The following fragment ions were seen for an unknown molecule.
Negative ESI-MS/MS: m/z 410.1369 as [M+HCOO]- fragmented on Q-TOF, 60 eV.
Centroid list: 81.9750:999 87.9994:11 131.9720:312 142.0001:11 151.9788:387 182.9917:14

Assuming [M+HCOO]-, what neutral mass results? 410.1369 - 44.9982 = 365.1387 Da.
Even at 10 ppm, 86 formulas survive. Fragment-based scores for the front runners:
C15H22F3N3O2S +0.6 ppm, 100%
C16H26F2NO2PS -0.8 ppm, 100%
C13H25ClN5O3P +0.9 ppm, 99%
C18H24FN3S2 -2.4 ppm, 100%
Fragment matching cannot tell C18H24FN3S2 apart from C15H22F3N3O2S; the correct formula is C15H22F3N3O2S (+0.6 ppm, RDBE 5).
Breaking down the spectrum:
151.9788 C4HF3NS-, loss of C12H22N2O4
131.9720 C4F2NS-, loss of C12H23FN2O4
81.9750 C3NS-, loss of C13H23F3N2O4
Cleaved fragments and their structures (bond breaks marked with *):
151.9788 *c1nc(C(F)(F)F)cs1
81.9750 *c1csc(*)n1
Assigned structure CC(C)C1OCCCC1CNC(=O)NCc1nc(C(F)(F)F)cs1; molecular formula C15H22F3N3O2S.
The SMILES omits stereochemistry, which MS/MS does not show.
